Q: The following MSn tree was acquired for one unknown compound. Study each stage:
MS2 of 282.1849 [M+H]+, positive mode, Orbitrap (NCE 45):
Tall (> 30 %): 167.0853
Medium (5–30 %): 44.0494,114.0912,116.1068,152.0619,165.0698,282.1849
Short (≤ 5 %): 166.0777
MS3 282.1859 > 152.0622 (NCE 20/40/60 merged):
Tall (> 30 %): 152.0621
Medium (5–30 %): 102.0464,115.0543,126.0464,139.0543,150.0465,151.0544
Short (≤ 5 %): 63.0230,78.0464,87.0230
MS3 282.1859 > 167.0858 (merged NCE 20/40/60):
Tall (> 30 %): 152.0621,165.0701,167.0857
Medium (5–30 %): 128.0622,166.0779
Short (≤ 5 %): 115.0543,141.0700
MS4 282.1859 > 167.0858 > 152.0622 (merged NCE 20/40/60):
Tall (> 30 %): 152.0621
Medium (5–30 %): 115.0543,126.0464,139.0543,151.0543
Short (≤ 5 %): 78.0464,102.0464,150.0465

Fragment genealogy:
C19H24NO+ -(C6H13NO)-> C13H11+ -(CH3)-> C12H8+
{"formula": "C19H23NO", "smiles": "CN1CCC(OC(c2ccccc2)c2ccccc2)CC1", "name": "diphenylpyraline"}
